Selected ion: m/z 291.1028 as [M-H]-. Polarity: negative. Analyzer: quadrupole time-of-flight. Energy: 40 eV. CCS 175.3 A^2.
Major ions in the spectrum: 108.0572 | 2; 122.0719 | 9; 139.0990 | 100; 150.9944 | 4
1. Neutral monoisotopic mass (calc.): 292.1091
2. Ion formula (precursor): C14H16ClN4O-
3. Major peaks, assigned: 150.9944 C8H4ClO-, 139.0990 C6H11N4-, 122.0719 C6H8N3-
4. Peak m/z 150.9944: C8H4ClO-
5. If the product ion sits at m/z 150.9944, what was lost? C6H12N4
6. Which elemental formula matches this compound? C14H17ClN4O
7. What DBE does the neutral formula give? 8
8. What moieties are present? amide, benzene ring, aryl chloride
9. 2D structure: CCC(NC(=O)Cc1cccc(Cl)c1)c1nc(C)n[nH]1
10. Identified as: 2-(3-chlorophenyl)-N-[1-(3-methyl-1H-1,2,4-triazol-5-yl)propyl]acetamide
